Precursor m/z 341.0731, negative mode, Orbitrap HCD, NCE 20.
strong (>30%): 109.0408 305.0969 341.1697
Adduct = [M+Cl]-
Neutral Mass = 306.1038
Formula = C15H18N2O3S
Fragments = 305.0969 C15H17N2O3S-
Neutral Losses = ClH (hydrogen chloride) to 305.0969
Rdbe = 8
Smiles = COc1cccc(C(CNC(=O)Nc2cccs2)OC)c1
